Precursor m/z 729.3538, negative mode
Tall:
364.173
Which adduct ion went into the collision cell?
[2M-H]-
So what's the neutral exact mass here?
365.1803
Which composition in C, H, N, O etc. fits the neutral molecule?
C20H25F2NO3
Which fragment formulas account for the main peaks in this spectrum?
364.173 C20H24F2NO3-
MS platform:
Bruker timsTOF Pro 2
Which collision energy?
20 eV
CCS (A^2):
263.7
